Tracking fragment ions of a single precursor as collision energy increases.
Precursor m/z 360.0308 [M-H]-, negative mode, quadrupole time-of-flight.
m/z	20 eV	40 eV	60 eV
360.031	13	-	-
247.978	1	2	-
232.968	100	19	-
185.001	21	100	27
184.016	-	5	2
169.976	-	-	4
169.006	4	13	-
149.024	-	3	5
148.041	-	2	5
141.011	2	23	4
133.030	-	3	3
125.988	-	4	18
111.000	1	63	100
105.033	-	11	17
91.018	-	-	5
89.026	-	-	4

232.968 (C8H6ClO4S-) rules the low-energy spectrum, and 111.000 (C6H4Cl-) rules the high-energy one.
Identify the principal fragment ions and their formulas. 232.968 C8H6ClO4S-; 169.006 C8H6ClO2-; 141.011 C7H6ClO-; 111.000 C6H4Cl-; 105.033 C7H5O-
Elemental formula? C14H16ClNO6S
Which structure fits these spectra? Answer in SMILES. S(=O)(=O)(c1ccc(C(=O)OC)c(Cl)c1)N1CCCC1(C)C(=O)O
Proper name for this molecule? 1-[3-chloro-4-(methoxycarbonyl)benzenesulfonyl]-2-methylpyrrolidine-2-carboxylic acid
